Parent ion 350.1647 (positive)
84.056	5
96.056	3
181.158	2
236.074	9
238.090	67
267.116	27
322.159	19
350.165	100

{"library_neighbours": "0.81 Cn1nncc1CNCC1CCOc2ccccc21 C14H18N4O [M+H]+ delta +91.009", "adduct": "[M+H]+", "neutral_mass": "349.1572", "candidate_formulas": "C16H29ClNO3P (+0.2 ppm), C16H23N5O2S (+0.5 ppm), C13H21F2N5O4 (+3.6 ppm), C18H24ClN3O2 (+4.9 ppm), C11H21ClFN9O (+9.3 ppm); 52 CHNOPSFCl formulas within 10 ppm", "formula": "C16H23N5O2S", "rdbe": "8", "smiles": "Cn1nncc1CNCC1CCN(S(=O)(=O)c2ccccc2)CC1", "instrument": "Bruker timsTOF Pro 2", "collision_energy": "20 eV", "ccs": "177.0"}
